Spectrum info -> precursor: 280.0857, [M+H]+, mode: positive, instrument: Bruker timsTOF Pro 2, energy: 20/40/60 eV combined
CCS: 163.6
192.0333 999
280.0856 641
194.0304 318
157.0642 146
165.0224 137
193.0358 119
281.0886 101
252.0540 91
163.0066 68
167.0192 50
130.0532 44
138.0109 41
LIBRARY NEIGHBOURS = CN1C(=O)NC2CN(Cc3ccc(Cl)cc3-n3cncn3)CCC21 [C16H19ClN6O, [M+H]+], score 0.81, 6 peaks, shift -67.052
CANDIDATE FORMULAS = C13H14ClN3O2 (+3.5 ppm), C11H18FNO2S2 (+7.6 ppm), C10H18ClN3O2S (-8.6 ppm); 31 CHNOPSFCl formulas within 10 ppm
FORMULA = C13H14ClN3O2
PRECURSOR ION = C13H15ClN3O2+
SMILES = CCOC(=O)CCNc1ncnc2cc(Cl)ccc12
